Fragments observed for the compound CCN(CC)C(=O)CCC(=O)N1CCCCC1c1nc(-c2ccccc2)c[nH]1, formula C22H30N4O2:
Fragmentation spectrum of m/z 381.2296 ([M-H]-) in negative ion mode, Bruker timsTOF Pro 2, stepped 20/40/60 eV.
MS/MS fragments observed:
SHORT, ≤ 5 %: 143.062 [C9H7N2-] 156.070 [C10H8N2-]
MEDIUM, 5–30 %: 98.025 [C4H4NO2-] 182.085 [C12H10N2-] 209.109 [C14H13N2-] 308.141 [C18H18N3O2-]
TALL, > 30 %: 226.136 [C14H16N3-] 381.230 [C22H29N4O2-]
Ion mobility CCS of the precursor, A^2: 196.1
